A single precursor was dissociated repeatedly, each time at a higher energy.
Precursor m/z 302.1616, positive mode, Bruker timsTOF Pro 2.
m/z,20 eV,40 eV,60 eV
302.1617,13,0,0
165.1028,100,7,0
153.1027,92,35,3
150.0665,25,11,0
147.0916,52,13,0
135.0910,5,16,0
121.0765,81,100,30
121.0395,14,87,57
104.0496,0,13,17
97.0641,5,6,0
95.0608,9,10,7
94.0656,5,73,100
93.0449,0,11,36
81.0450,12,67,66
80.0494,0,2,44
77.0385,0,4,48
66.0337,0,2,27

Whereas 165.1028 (C9H13N2O+) is the most intense fragment under gentle conditions, 94.0656 (C6H8N+) prevails under harsh ones.
1. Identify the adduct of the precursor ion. [M+H]+
2. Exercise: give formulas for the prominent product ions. 165.1028 C9H13N2O+, 153.1027 C8H13N2O+, 150.0665 C7H8N3O+, 147.0916 C9H11N2+, 135.0910 C8H11N2+, 121.0765 C7H9N2+, 121.0395 C6H5N2O+, 104.0496 C7H6N+
3. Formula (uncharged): C15H19N5O2
4. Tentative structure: Cc1ncncc1C(=O)NCC1CCCOC1c1cn[nH]c1
